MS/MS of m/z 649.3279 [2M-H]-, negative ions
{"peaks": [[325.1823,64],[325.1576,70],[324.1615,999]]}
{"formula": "C20H23NO3", "instrument": "Bruker timsTOF Pro 2", "collision_energy": "40 eV", "ccs": "253.5"}
